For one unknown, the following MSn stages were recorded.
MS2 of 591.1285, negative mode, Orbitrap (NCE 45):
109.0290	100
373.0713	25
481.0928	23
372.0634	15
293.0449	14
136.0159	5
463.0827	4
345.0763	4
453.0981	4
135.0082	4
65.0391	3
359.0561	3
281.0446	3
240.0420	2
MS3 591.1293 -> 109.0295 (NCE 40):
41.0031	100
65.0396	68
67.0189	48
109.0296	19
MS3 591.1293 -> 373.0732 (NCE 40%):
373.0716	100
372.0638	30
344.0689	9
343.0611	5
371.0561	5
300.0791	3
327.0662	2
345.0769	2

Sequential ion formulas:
C34H23O10- -(C28H18O8)-> C6H5O2-
C34H23O10- -(C12H10O4)-> C22H13O6-
Which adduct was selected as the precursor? [M-H]-
State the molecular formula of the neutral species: C34H24O10
SMILES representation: CC12CC(c3ccc(O)cc3O1)C13OC1(c1ccc(O)cc1O)Oc1cc(-c4cc5ccc(O)cc5o4)cc(O)c1C3C2=O
Which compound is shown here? Mulberrofuran q
